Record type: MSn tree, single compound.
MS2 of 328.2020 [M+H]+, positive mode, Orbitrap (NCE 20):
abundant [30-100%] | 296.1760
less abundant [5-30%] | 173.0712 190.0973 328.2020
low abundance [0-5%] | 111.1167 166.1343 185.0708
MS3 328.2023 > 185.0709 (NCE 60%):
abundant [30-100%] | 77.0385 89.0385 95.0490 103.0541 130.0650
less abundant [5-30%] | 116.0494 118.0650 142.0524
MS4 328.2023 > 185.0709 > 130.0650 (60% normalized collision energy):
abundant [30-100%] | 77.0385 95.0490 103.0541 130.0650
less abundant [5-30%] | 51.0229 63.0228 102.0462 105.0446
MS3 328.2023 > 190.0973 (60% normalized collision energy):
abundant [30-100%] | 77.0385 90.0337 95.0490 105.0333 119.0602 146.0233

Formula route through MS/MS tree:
C19H26N3O2+ -(C8H17NO)-> C11H9N2O+ -(C2HNO)-> C9H8N+
C19H26N3O2+ -(C9H14O)-> C10H12N3O+
Formula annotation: C19H25N3O2. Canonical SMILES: COCc1c(C(=O)N2CC(C)CC(C)C2)cnn1-c1ccccc1.
